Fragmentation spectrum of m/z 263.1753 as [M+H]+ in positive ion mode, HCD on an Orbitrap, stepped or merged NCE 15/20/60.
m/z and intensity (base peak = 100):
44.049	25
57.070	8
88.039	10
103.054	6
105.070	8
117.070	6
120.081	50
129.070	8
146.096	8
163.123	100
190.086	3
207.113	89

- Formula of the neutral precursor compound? C15H22N2O2
- Groups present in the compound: secondary amine; carbamate; benzene ring; piperazine
- Please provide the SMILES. N1(C(=O)OC(C)(C)C)CCNCC1c1ccccc1
